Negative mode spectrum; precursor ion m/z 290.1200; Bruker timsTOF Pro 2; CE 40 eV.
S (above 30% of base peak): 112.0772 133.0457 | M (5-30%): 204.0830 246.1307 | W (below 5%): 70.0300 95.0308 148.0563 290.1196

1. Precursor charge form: [M-H]-
2. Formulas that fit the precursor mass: C8H20ClF2N5O2 (-0.3 ppm), C7H20F2N5O3P (+0.3 ppm), C16H18FNO3 (+0.7 ppm), C14H17F4NO (+9.1 ppm); 23 CHNOPSFCl formulas within 10 ppm
3. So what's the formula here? C16H18FNO3
4. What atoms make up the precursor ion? C16H17FNO3-
5. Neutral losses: CO2 (carbon dioxide) to 246.1307
6. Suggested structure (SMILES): O=C(O)C1CCC(C(=O)NC2CCc3c(F)cccc32)C1
7. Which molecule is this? rac-(1R,3S)-3-[(4-fluoro-2,3-dihydro-1H-inden-1-yl)carbamoyl]cyclopentane-1-carboxylic acid
